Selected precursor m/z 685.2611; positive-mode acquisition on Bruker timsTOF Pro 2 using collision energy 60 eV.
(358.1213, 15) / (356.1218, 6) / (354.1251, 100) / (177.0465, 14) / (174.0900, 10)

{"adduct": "[2M+Na]+", "neutral_mass": "331.1354", "formula": "C17H21N3O2S", "smiles": "Cc1cccc(OCCNC(=O)NC(c2nccs2)C2CC2)c1"}
